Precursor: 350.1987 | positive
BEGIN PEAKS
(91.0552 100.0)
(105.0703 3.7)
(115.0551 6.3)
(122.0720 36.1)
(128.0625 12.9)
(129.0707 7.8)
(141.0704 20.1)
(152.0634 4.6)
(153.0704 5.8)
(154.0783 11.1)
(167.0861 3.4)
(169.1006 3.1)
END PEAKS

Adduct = [M+H]+
Candidate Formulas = C17H24FN5O2 (+0.1 ppm), C12H25ClFN9 (+2.5 ppm), C20H23N5O (+3.3 ppm), C17H29F2NO2S (+7.8 ppm); 27 CHNOPSFCl formulas within 10 ppm
Formula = C20H23N5O
Fragments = 154.0783 C12H10+; 141.0704 C11H9+; 128.0625 C10H8+; 122.0720 C6H8N3+; 91.0552 C7H7+
Smiles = O=C(NCc1nc(C2CC2)n[nH]1)N1C2C=C(c3ccccc3)CC1CC2
Instrument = Bruker timsTOF Pro 2
Collision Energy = 60 eV
